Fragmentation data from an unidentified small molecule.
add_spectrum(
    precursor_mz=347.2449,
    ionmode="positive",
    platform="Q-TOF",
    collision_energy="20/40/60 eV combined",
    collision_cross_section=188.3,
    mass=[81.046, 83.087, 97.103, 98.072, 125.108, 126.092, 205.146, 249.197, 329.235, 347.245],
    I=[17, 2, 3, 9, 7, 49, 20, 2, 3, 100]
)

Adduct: [M+H]+
Precursor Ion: C19H31N4O2+
Fragments: 329.235 C19H29N4O+, 205.146 C11H17N4+, 126.092 C7H12NO+, 125.108 C7H13N2+, 98.072 C4H8N3+, 81.046 C4H5N2+
Neutral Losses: H2O (water) to 329.235
Formula: C19H30N4O2
Rdbe: 7
Groups: amide, imidazole
Smiles: O=C(CC1CCCCC1)NC1CCC(C(=O)NCc2ncc[nH]2)CC1
Name: 4-(2-cyclohexylacetamido)-N-[(1H-imidazol-2-yl)methyl]cyclohexane-1-carboxamide
